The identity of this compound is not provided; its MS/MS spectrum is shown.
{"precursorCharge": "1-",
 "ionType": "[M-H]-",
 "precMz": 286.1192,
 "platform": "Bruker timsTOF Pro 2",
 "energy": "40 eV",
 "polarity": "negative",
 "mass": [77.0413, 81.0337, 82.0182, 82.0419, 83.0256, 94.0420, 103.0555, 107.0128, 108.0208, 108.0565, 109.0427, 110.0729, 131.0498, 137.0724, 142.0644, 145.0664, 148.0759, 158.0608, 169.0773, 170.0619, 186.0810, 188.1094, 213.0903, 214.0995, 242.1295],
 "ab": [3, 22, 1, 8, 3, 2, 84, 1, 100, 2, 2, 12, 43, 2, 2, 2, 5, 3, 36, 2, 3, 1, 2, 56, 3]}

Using [M-H]-, the arithmetic 286.1192 + 1.0073 gives 287.1265 Da for M.
Entry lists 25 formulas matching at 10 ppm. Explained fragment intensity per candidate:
C10H18ClN7O +1.2 ppm, 97%
C15H17N3O3 -1.8 ppm, 99%
C9H18N7O2P +1.8 ppm, 99%
C8H14FN9O2 +3.6 ppm, 100%
C13H22NO4P -7.6 ppm, 98%
Equal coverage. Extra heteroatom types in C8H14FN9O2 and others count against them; C15H17N3O3 stands (-1.8 ppm, RDBE 9).
Assign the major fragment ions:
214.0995 C12H12N3O-, loss of C3H4O2
131.0498 C9H7O-, loss of C6H9N3O2
110.0729 C5H8N3-, loss of C10H8O3
108.0208 C4H2N3O-, loss of C11H14O2
103.0555 C8H7-, loss of C7H9N3O3
Give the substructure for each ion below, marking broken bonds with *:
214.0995 *c1ccc(CCC(=O)Nc2cnn(*)c2)cc1
110.0729 *Nc1cnn(CC)c1
108.0208 *C(=O)Nc1cnn(*)c1
103.0555 *CCc1ccc(*)cc1
Hence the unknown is CCn1cc(NC(=O)CCc2ccc(C(=O)O)cc2)cn1, corresponding to C15H17N3O3.
